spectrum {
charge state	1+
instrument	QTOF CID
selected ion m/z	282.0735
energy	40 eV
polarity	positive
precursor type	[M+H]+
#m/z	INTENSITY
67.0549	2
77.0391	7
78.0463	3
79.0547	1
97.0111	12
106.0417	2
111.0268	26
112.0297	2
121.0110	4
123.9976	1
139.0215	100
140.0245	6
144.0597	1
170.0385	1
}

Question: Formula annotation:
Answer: C12H15N3OS2
Question: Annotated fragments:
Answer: 139.0215 C7H7OS+; 111.0268 C6H7S+; 97.0111 C5H5S+
Question: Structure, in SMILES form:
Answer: CCc1ccsc1C(=O)Nc1nnc(C(C)C)s1
Question: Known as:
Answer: 3-ethyl-N-[5-(propan-2-yl)-1,3,4-thiadiazol-2-yl]thiophene-2-carboxamide
